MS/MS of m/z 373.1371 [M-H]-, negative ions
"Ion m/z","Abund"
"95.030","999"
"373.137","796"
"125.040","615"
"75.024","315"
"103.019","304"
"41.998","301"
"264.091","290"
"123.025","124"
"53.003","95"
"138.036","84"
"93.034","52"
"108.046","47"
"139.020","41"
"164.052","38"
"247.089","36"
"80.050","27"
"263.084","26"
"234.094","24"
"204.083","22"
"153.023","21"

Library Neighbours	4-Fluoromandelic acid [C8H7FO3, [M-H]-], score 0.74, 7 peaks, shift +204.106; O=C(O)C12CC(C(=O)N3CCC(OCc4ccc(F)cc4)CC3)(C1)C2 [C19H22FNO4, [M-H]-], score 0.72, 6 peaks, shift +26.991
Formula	C20H20F2N2O3
Precursor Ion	C20H19F2N2O3-
Fragments	125.040 C7H6FO-, 95.030 C6H4F-, 75.024 C6H3-
Groups	amide, benzene ring, piperidine, aryl fluoride
Smiles	O=C(NOCc1ccc(F)cc1)C1CCCN(C(=O)c2ccc(F)cc2)C1
Instrument	Orbitrap ID-X, MSn scans merged into one pseudo-MS2
Collision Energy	stepped or merged NCE 20/30/40/60
